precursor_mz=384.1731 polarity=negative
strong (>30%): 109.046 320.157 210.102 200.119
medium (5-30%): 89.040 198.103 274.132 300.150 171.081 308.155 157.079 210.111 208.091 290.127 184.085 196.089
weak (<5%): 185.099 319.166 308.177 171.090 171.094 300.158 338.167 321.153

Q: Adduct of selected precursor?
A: [M+HCOO]-
Q: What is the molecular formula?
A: C20H22FN3O
Q: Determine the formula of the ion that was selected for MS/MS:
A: C21H23FN3O3-
Q: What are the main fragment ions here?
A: 320.157 C20H19FN3-, 210.102 C13H12N3-, 109.046 C7H6F-
Q: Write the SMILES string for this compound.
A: Cc1ccccc1-c1cc(NCc2cccc(C)c2F)n(CCO)n1
Q: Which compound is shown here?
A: 2-(5-{[(2-fluoro-3-methylphenyl)methyl]amino}-3-(2-methylphenyl)-1H-pyrazol-1-yl)ethan-1-ol
Q: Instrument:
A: Bruker timsTOF Pro 2
Q: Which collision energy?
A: 40 eV
Q: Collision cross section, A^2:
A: 197.0
